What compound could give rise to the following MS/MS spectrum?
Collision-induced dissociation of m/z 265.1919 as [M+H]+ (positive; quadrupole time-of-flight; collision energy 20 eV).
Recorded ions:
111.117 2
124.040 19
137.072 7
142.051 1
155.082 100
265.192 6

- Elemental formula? C15H24N2O2
- What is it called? 2-ethyl-N-(4-ethylcyclohexyl)-N-methyl-1,3-oxazole-4-carboxamide
- Elucidated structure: CCc1nc(C(=O)N(C)C2CCC(CC)CC2)co1
